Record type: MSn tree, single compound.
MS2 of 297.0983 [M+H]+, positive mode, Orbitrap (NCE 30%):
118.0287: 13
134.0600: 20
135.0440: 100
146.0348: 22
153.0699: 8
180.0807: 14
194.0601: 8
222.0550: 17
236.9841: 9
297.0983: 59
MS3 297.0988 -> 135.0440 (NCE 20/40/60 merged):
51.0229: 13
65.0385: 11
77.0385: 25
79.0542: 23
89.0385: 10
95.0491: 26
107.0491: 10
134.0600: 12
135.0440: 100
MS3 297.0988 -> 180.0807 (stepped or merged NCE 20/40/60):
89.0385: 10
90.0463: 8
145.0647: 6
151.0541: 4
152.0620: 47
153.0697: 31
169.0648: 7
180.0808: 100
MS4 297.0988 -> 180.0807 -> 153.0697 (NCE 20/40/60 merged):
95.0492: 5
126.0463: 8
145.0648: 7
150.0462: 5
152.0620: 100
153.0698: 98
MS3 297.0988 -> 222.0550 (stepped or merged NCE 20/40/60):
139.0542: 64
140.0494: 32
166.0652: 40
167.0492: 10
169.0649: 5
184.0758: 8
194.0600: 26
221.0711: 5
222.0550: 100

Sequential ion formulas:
C15H13N4O3+ -(C7H6N4O)-> C8H7O2+
Which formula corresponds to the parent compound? C15H12N4O3
Structural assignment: c1ccc(C(=O)O)cc1CNC(=O)c1ccc2n[nH]nc2c1
